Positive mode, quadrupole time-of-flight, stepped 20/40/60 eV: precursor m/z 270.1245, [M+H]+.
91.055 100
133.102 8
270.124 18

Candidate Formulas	C10H18F3N3S (-0.5 ppm), C7H17ClFN7O (+1.9 ppm), C15H15N3O2 (+3.0 ppm), C14H20ClNO2 (-3.8 ppm); 18 CHNOPSFCl formulas within 10 ppm
Formula	C15H15N3O2
Fragments	133.102 C10H13+; 91.055 C7H7+
Rdbe	10
Smiles	CCC(Cc1ccccc1)c1nc(-c2cocn2)no1
